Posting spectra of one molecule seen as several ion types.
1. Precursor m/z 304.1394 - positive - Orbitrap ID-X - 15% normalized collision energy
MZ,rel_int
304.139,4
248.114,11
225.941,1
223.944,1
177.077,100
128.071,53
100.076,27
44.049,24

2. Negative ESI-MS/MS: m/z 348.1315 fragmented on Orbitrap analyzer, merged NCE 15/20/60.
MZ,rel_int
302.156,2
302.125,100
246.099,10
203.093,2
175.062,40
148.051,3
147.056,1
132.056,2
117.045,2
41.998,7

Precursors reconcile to 303.1321 from 304.1394 as [M+H]+; 303.1333 from 348.1315 as [M+HCOO]-.
FORMULA: C14H17N5O3
FRAGMENTS: from the [M+H]+ precursor, 248.114 C11H14N5O2+, 177.077 C8H9N4O+, 128.071 C6H10NO2+, 100.076 C5H10NO+, 44.049 C2H6N+
SMILES: [nH]1c(-c2cccc(NC(=O)C(C)NC(=O)CC)c2)n[nH]c1=O
